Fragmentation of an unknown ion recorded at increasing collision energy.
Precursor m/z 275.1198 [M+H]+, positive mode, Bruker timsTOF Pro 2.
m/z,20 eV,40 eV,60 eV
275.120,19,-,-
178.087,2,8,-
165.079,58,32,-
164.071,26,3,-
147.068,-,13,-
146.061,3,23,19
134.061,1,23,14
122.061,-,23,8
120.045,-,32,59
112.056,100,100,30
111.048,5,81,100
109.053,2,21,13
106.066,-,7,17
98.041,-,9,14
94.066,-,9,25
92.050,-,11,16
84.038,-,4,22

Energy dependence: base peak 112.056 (C6H7FN+) at low CE -> 111.048 (C6H6FN+) at high CE.
fragments	165.079 C9H11NO2+; 164.071 C9H10NO2+; 147.068 C9H9NO+; 112.056 C6H7FN+; 111.048 C6H6FN+; 106.066 C7H8N+; 98.041 C5H5FN+
formula	C15H15FN2O2
name	{4-[(5-fluoropyridin-3-yl)methyl]-3,4-dihydro-2H-1,4-benzoxazin-2-yl}methanol
smiles	OCC1CN(Cc2cncc(F)c2)c2ccccc2O1
